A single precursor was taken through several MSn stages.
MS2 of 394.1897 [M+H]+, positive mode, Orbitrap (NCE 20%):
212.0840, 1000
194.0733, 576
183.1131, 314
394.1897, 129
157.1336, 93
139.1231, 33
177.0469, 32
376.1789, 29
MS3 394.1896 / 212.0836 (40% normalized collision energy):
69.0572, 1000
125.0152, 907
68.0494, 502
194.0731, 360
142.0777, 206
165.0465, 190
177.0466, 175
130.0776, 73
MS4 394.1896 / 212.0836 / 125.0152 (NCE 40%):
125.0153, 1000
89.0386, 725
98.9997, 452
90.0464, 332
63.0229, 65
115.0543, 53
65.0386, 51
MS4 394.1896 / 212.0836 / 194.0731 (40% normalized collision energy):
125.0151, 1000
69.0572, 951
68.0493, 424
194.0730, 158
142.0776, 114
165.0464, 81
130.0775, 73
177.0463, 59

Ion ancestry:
C20H29ClN3O3+, minus C9H14N2O2 gives C11H15ClNO+, minus C4H9NO gives C7H6Cl+
C20H29ClN3O3+, minus C9H14N2O2 gives C11H15ClNO+, minus H2O gives C11H13ClN+
FORMULA: C20H28ClN3O3
SMILES: CC(=O)N1CCC(CNC(=O)N2CCC(O)(Cc3cccc(Cl)c3)C2)CC1
